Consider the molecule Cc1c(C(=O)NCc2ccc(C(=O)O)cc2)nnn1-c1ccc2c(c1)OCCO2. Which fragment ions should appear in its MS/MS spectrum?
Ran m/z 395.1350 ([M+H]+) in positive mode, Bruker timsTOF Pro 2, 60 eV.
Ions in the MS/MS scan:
* 77.0389   15.1 (C6H5+)
* 107.0496   100.0 (C7H7O+)
* 119.0369   13.6 (C5H3N4+)
* 132.0446   22.6 (C8H6NO+)
* 133.0523   16.1
* 134.0603   32.1 (C8H8NO+)
* 135.0445   42.8 (C8H7O2+)
* 148.0644   13.5
* 160.0396   80.2 (C9H6NO2+)
* 162.0555   23.0 (C9H8NO2+)
* 176.0669   19.4
* 188.0711   12.7
CCS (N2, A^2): 202.2
